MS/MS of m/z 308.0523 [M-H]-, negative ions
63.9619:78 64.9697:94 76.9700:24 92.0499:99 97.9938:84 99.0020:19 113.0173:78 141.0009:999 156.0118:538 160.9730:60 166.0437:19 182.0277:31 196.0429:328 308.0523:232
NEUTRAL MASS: 309.0606
FORMULA: C13H15N3O2S2
FRAGMENTS: 196.0429 C9H10NO2S-; 156.0118 C6H6NO2S-; 141.0009 C6H5O2S-
SMILES: O=S(=O)(NC1CCN(c2nccs2)C1)c1ccccc1
INSTRUMENT: Orbitrap ID-X
COLLISION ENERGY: 45% (normalized)
